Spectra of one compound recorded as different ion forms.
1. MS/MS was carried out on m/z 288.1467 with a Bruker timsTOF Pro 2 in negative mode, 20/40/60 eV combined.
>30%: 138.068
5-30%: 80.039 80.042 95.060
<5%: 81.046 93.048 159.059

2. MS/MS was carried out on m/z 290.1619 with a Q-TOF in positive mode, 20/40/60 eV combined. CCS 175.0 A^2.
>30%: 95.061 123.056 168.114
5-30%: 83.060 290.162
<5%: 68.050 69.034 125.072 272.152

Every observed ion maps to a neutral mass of 289.1540 from 288.1467 as [M-H]-; 289.1546 from 290.1619 as [M+H]+.
{"formula": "C14H19N5O2", "fragments": "from the [M+H]+ precursor, 168.114 C8H14N3O+, 123.056 C6H7N2O+, 95.061 C5H7N2+, 83.060 C4H7N2+, 68.050 C4H6N+", "smiles": "Cc1cnn(C2C(O)CC2NC(=O)Cc2nc[nH]c2C)c1"}
